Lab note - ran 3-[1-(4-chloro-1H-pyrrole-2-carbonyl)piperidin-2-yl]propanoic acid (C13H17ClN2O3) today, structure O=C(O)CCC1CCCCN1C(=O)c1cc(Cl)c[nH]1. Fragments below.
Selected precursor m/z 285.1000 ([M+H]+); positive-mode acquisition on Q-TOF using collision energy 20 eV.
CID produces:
127.9902/8[C5H3ClNO+]  140.1074/51[C8H14NO+]  158.1181/100[C8H16NO2+]  285.1009/7[C13H18ClN2O3+]
